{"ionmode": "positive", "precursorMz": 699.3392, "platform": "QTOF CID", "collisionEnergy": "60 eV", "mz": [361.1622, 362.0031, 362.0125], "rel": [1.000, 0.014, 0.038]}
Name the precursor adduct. [2M+Na]+
Formula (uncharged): C19H22N4O2
